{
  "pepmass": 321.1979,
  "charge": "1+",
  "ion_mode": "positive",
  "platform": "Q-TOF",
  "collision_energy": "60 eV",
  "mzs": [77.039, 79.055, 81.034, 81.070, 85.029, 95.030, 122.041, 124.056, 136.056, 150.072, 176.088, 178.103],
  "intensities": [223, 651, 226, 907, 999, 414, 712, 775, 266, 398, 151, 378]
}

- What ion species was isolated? [M+H]+
- Exact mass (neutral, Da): 320.1900
- So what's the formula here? C18H25FN2O2
- Which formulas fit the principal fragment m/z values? 124.056 C7H7FN+; 122.041 C7H5FN+; 85.029 C4H5O2+; 81.070 C6H9+; 79.055 C6H7+
- Translate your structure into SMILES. O=C(CCC1CCCO1)NC1CCN(c2cccc(F)c2)CC1
- Compound: N-[1-(3-fluorophenyl)piperidin-4-yl]-3-(oxolan-2-yl)propanamide
